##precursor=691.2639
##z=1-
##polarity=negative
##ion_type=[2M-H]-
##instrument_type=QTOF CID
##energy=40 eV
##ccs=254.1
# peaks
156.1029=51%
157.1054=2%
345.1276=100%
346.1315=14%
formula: C18H22N2O3S
fragments: 345.1276 C18H21N2O3S-; 156.1029 C8H14NO2-
smiles: O=C(O)CCC1CCCCN1C(=O)CCc1nc2ccccc2s1
